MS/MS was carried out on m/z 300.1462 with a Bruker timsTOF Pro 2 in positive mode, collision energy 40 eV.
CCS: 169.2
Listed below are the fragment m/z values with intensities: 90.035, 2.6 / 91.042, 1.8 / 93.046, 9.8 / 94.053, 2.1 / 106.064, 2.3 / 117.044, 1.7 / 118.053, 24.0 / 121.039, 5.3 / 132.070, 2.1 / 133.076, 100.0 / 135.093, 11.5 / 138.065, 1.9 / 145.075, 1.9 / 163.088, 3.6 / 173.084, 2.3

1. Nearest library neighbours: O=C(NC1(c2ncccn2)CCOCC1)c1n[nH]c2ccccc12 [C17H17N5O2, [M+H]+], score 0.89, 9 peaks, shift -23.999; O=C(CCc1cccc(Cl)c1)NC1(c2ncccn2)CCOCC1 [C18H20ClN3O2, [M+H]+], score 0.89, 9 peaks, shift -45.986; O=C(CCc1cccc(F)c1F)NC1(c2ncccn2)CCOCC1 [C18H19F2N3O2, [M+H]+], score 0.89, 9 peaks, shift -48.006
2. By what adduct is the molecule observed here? [M+H]+
3. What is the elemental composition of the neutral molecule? C15H17N5O2
4. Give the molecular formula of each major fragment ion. 163.088 C9H11N2O+, 135.093 C8H11N2+, 133.076 C8H9N2+, 121.039 C6H5N2O+, 118.053 C7H6N2+, 93.046 C5H5N2+
5. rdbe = 10
6. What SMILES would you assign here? Cc1cnc(C(=O)NC2(c3ncccn3)CCOCC2)cn1
